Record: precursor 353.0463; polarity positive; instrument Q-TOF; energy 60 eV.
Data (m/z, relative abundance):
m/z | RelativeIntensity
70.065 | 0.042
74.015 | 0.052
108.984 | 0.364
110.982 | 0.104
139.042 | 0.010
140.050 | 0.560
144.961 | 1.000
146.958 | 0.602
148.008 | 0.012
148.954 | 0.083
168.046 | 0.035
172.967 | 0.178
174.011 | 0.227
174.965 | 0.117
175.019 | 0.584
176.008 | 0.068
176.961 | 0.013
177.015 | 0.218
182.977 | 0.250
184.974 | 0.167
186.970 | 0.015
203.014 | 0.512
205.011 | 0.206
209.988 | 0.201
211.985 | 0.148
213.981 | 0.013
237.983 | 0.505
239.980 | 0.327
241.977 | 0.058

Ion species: [M+H]+
Assigned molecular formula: C16H14Cl2N2O3
Predicted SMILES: Clc1cc(Oc2cccc(C(=O)N3CCC(O)C3)n2)ccc1Cl
Name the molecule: (3S)-1-[6-(3,4-dichlorophenoxy)pyridine-2-carbonyl]pyrrolidin-3-ol
